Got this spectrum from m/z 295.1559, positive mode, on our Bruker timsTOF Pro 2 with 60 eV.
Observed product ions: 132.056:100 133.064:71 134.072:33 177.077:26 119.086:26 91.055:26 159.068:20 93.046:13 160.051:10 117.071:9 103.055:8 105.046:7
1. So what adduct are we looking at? [M+H]+
2. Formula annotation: C17H18N4O
3. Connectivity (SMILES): Cc1ccc(CNC(=O)c2cnc3c(c2)ncn3C)c(C)c1
